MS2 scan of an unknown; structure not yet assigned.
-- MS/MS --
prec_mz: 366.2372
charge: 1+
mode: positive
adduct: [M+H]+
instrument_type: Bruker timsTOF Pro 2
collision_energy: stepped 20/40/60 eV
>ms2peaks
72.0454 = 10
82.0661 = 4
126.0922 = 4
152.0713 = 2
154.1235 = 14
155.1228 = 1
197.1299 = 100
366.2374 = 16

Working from [M+H]+: M = 366.2372 - 1.0073 = 365.2299 Da.
formula_candidates=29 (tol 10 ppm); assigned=C17H30F3N3O2; error=+2.5 ppm; rdbe=3
Sub-formulas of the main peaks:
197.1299 C10H17N2O2+, loss of C7H14F3N
154.1235 C9H16NO+, loss of C8H15F3N2O
126.0922 C7H12NO+, loss of C10H19F3N2O
82.0661 C5H8N+, loss of C12H23F3N2O2
72.0454 C3H6NO+, loss of C14H25F3N2O
Annotation: CN(C)C(=O)CC1CCN(C(=O)NC(CC(C)(C)C)C(F)(F)F)CC1, C17H30F3N3O2
